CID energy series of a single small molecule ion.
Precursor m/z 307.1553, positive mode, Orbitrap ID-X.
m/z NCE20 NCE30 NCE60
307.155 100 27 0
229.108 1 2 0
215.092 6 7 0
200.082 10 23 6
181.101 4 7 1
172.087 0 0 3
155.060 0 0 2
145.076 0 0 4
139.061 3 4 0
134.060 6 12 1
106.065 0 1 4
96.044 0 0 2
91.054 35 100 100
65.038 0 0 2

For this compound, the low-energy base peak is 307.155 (C18H19N4O+) and the high-energy base peak is 91.054 (C7H7+).
Fragmented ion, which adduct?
[M+H]+
What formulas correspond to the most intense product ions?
200.082 C11H10N3O+; 91.054 C7H7+
Which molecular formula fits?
C18H18N4O
Structural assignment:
c1c(N)[nH]c(N(Cc2ccccc2)Cc2ccccc2)nc1=O
